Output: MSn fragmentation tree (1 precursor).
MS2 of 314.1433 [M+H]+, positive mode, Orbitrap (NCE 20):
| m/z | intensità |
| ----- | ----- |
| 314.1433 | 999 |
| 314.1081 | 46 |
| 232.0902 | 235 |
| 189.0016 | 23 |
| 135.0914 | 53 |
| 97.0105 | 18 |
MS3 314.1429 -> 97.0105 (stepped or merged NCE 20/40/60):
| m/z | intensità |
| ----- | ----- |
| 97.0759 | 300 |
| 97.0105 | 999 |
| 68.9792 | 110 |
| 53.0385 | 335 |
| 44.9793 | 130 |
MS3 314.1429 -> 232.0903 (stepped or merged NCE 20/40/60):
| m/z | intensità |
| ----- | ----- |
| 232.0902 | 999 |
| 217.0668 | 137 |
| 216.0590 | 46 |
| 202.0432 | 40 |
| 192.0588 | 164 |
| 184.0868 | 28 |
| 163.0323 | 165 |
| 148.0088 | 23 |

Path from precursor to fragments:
C16H20N5S+ -(C4H6N2)-> C12H14N3S+
1. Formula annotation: C16H19N5S
2. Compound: 1-[(1-{6-ethylthieno[2,3-d]pyrimidin-4-yl}azetidin-3-yl)methyl]-4-methyl-1H-pyrazole
3. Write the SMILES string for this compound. CCc1cc2c(N3CC(Cn4cc(C)cn4)C3)ncnc2s1
